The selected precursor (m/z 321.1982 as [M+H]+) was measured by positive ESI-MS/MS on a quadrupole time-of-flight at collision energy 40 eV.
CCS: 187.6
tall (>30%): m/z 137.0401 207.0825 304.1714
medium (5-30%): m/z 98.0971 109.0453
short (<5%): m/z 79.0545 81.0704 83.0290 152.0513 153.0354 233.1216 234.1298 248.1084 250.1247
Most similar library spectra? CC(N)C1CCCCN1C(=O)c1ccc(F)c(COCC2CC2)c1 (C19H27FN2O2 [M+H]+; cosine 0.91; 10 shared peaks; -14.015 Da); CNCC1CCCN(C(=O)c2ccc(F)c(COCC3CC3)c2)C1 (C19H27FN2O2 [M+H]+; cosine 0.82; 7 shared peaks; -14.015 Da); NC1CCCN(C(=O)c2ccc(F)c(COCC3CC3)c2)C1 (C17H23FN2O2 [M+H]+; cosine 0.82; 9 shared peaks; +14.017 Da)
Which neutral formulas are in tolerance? C20H29ClO (+0.7 ppm), C18H25FN2O2 (+2.9 ppm), C18H28N2OS (-4.1 ppm), C15H29FN2O2S (-7.7 ppm); 21 CHNOPSFCl formulas within 10 ppm
Which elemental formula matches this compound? C18H25FN2O2
Which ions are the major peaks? 304.1714 C18H23FNO2+; 233.1216 C14H16FNO+; 207.0825 C12H12FO2+; 137.0401 C8H6FO+; 109.0453 C7H6F+; 98.0971 C6H12N+; 81.0704 C6H9+
Structure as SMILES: NCC1CCCCN1C(=O)c1ccc(F)c(COCC2CC2)c1
Compound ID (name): 1-(1-{3-[(cyclopropylmethoxy)methyl]-4-fluorobenzoyl}piperidin-2-yl)methanamine
